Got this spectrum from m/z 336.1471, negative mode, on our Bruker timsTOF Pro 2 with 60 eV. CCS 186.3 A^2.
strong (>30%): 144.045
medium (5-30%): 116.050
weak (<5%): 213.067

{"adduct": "[M-H]-", "candidate_formulas": "C12H24ClF4N3O (-0.1 ppm), C18H19N5O2 (+1.5 ppm), C17H24ClN3O2 (-3.9 ppm), C10H23F4N5OS (-4.7 ppm), C16H18F3N5 (+8.7 ppm); 38 CHNOPSFCl formulas within 10 ppm", "formula": "C18H19N5O2", "smiles": "CC(C)c1nnc2n1CCN(C(=O)c1cc3ccccc3[nH]c1=O)C2"}
